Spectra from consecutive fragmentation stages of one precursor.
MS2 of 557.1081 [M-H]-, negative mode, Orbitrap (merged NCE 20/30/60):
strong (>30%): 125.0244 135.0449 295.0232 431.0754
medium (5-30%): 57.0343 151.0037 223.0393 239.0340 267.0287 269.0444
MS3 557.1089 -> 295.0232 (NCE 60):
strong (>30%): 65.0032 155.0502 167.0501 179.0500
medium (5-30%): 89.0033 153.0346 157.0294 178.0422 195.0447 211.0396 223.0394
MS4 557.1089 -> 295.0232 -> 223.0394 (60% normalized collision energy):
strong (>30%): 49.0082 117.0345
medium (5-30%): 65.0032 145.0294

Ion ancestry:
C30H21O11- -(C14H14O5)-> C16H7O6- -(C2O3)-> C14H7O3-
1. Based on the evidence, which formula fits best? C30H22O11
2. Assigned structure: O=C1CC(c2ccc(O)cc2)Oc2c1c(O)cc(O)c2C1C(=O)c2c(O)cc(O)cc2OC1c1ccc(O)c(O)c1
